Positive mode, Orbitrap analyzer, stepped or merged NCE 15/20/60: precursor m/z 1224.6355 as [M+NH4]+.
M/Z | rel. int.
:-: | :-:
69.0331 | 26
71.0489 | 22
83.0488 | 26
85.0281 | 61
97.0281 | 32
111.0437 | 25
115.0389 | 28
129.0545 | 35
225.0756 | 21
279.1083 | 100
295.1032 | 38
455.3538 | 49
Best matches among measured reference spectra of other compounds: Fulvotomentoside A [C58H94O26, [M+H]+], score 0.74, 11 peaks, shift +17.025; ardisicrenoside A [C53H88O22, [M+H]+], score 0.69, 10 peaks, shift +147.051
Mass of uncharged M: 1206.6033
What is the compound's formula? C58H94O26
What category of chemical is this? Lipids and lipid-like molecules > Prenol lipids > Triterpenoids
Pathway/superclass/class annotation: Terpenoids > Triterpenoids
Functional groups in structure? alcohol, glycoside, steroid-type tetracycle
Deduced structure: CC(C)=CC1CC(C)(O)C2C3CCC4C5(C)CCC(OC6OCC(O)C(OC7OC(COC8OC(CO)C(O)C(O)C8O)C(O)C(O)C7OC7OCC(O)C(O)C7O)C6OC6OC(C)C(O)C(O)C6O)C(C)(C)C5CCC4(C)C34COC2(C4)O1
Name: Jujuboside A
